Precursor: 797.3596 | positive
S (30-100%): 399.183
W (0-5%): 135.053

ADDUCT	[2M+H]+
FORMULA	C21H23FN4O3
FRAGMENTS	399.183 C21H24FN4O3+
INSTRUMENT	Bruker timsTOF Pro 2
COLLISION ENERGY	20 eV
CCS	289.6
